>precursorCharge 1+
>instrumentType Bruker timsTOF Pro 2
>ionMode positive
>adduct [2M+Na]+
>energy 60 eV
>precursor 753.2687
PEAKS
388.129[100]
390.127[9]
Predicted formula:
C19H24ClNO4
